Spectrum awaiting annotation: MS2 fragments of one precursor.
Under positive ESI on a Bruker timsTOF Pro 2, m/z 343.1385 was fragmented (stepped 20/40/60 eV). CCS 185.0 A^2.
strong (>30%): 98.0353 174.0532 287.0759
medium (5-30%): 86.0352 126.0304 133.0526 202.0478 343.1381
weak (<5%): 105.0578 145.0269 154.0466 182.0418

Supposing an [M+H]+ ion, M works out to 343.1385 - 1.0073 = 342.1312 Da.
Entry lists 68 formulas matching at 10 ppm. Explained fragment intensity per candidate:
C10H15FN10O3 -0.1 ppm, 100%
C15H17F3N4O2 +2.5 ppm, 100%
C13H14N10O2 +3.2 ppm, 100%
C13H22N6OS2 +4.6 ppm, 99%
C17H18N4O4 -4.6 ppm, 100%
Equal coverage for C15H17F3N4O2 and C13H14N10O2 in the MS/MS; the formula we report is C15H17F3N4O2 (+2.5 ppm, RDBE 8).
Can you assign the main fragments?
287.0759 C11H10F3N4O2+, loss of butene (C4H8)
202.0478 C9H7F3NO+, loss of C6H11N3O
174.0532 C8H7F3N+, loss of C7H11N3O2
154.0466 C8H6F2N+, loss of C7H12FN3O2
145.0269 C7H4F3+, loss of C8H14N4O2
126.0304 C4H4N3O2+, loss of C11H14F3N
98.0353 C3H4N3O+, loss of C12H14F3NO
86.0352 C2H4N3O+, loss of C13H14F3NO
Proposed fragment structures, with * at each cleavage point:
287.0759 *n1ncn(CC(=O)Nc2ccc(C(F)(F)F)cc2)c1=O
202.0478 *CC(=O)Nc1ccc(C(F)(F)F)cc1
145.0269 *c1ccc(C(F)(F)F)cc1
126.0304 *C(=O)Cn1cnn(*)c1=O
Match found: C15H17F3N4O2 / CC(C)(C)n1ncn(CC(=O)Nc2ccc(C(F)(F)F)cc2)c1=O
Positional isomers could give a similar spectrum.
